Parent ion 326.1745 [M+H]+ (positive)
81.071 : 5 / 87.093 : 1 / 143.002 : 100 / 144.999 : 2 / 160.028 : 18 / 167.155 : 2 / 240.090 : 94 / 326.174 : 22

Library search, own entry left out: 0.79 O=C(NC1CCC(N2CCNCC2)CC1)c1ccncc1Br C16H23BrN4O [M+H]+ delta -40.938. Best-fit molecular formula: C15H24ClN5O. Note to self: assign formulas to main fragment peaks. 240.090 C11H15ClN3O+, 160.028 C5H7ClN3O+, 143.002 C5H4ClN2O+. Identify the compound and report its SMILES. Cn1cc(Cl)c(C(=O)NC2CCC(N3CCNCC3)CC2)n1. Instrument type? Bruker timsTOF Pro 2. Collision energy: 20/40/60 eV combined. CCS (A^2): 188.5.
